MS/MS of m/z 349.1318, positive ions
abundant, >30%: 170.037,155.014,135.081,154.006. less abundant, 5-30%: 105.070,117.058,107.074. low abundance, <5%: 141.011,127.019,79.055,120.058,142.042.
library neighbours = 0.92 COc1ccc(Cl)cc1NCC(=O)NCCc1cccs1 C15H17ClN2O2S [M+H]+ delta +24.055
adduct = [M+H]+
neutral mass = 348.1241
formula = C18H21ClN2O3
precursor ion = C18H22ClN2O3+
fragments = 170.037 C8H9ClNO+, 154.006 C7H5ClNO+, 135.081 C9H11O+, 117.058 C8H7N+, 105.070 C8H9+
smiles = COc1ccc(CCNC(=O)CNc2cc(Cl)ccc2OC)cc1
instrument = Bruker timsTOF Pro 2
collision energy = 40 eV
ccs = 177.6
